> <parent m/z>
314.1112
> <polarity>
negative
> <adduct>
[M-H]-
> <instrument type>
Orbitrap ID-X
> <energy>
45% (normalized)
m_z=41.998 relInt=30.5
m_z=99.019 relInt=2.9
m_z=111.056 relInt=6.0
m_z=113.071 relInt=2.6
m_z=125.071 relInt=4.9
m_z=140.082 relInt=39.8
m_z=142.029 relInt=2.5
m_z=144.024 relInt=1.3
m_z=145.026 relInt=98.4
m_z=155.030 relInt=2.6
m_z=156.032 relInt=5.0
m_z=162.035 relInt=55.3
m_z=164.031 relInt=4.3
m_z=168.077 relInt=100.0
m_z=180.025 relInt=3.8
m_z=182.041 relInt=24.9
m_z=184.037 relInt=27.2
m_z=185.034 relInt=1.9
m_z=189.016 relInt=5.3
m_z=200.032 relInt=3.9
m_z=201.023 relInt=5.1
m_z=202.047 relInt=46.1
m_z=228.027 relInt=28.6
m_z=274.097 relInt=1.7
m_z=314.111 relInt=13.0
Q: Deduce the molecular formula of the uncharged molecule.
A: C14H16F3N3O2
Q: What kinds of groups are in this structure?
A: amide; secondary amine; benzene ring; pyrrolidine; trifluoromethyl
Q: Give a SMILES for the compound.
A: O=C(CNC(=O)c1cccc(C(F)(F)F)c1)NC1CCNC1
